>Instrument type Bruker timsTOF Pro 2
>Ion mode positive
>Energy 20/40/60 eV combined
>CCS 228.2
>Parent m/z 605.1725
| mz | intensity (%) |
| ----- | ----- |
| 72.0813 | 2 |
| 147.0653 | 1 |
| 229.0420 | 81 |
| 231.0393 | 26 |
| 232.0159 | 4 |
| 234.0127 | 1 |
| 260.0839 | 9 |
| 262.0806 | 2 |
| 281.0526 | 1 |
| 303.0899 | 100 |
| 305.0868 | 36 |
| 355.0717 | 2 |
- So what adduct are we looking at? [2M+H]+
- Formula: C16H15ClN2O2
- Write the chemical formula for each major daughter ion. 303.0899 C16H16ClN2O2+; 260.0839 C15H15ClNO+; 232.0159 C12H7ClNO2+; 229.0420 C14H10ClO+
- Propose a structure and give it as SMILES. CN1C(=O)NC2CC1(C)Oc1c2cc(Cl)c2ccccc12
